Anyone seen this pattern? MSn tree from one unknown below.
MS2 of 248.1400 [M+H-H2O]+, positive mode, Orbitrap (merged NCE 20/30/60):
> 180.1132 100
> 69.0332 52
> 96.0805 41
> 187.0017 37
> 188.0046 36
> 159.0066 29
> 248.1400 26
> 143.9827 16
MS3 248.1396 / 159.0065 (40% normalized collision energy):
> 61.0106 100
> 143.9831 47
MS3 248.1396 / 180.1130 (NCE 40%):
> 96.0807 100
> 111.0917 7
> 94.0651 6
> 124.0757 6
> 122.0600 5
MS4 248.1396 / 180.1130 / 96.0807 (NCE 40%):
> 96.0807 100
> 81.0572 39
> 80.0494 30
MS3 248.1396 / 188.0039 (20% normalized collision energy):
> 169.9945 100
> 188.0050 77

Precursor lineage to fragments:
C13H18N3O2+, minus C4H4O gives C9H14N3O+, minus C3H4N2O gives C6H10N+
Q: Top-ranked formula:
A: C13H19N3O3
Q: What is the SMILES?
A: Cc1noc(CC2(O)CCCN(C(=O)C3CC3)C2)n1
